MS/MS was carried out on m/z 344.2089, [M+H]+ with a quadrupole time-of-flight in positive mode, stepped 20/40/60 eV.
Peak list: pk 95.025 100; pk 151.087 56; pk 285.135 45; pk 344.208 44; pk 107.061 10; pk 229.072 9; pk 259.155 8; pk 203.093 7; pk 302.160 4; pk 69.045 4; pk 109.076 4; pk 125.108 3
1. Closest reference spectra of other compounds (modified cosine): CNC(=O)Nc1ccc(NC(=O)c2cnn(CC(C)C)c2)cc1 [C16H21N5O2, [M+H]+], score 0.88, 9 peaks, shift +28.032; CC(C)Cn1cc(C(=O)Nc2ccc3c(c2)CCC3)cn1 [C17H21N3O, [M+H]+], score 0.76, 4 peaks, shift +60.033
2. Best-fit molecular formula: C18H25N5O2
3. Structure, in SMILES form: CC(C)Cn1cc(C(=O)Nc2ccc(NC(=O)NC(C)C)cc2)cn1
